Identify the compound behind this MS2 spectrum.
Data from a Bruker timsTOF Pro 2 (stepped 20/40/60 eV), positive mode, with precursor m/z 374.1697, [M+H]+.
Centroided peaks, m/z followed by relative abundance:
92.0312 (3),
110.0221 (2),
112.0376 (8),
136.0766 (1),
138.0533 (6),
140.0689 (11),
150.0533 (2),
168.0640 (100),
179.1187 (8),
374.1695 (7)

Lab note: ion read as [M+H]+, so M = 374.1697 - 1.0073 = 373.1624 Da.
Formula: C17H22F3N3O3, +2.9 ppm, RDBE 7 (one of 74 candidates at 10 ppm).
Fragment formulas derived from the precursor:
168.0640 C6H9F3NO+, loss of C11H14N2O2
140.0689 C5H9F3N+, loss of C12H14N2O3
138.0533 C5H7F3N+, loss of C12H16N2O3
112.0376 C3H5F3N+, loss of C14H18N2O3
Fragment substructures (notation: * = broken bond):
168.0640 *C1COCCN1CC(F)(F)F
112.0376 *CN(*)CC(F)(F)F
Conclusion: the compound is O=C(C1COCCN1CC(F)(F)F)N1CCN(c2ccc(O)cc2)CC1, formula C17H22F3N3O3.
